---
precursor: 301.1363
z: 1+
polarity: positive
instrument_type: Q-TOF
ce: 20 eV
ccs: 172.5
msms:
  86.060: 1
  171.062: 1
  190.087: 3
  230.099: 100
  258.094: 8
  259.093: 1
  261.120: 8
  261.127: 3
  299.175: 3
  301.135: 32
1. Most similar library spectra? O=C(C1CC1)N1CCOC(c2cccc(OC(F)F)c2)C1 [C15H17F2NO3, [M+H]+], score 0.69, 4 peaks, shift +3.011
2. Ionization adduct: [M+H]+
3. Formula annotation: C14H18F2N2O3
4. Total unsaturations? 6
5. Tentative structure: CC(N)C(=O)N1CCOC(c2cccc(OC(F)F)c2)C1
